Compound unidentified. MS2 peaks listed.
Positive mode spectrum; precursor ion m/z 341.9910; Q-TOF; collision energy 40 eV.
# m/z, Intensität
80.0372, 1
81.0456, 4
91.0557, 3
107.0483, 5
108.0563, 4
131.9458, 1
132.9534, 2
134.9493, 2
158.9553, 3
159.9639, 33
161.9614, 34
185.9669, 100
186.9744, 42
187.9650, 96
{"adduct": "[M+H]+", "formula": "C12H12BrN3O2S", "name": "7-bromo-1-(3-methylbenzenesulfonyl)-1H,2H,3H-pyrazolo[1,5-a]imidazole", "smiles": "Cc1cccc(S(=O)(=O)N2CCn3ncc(Br)c32)c1"}
